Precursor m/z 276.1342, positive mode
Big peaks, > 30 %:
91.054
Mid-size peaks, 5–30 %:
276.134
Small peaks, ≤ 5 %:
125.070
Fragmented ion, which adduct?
[M+H]+
MolecularFormula:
C14H17N3O3
Precursor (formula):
C14H18N3O3+
Assigned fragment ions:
125.070 C6H9N2O+; 91.054 C7H7+
Key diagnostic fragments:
91.054 = benzyl/tropylium
Substructures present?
amide; urea; benzene ring; piperidine
Please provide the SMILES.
O(Cc1ccccc1)N1C(=O)N2CC1CCC2C(N)=O
Instrument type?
Orbitrap ID-X
CE:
20% (normalized)
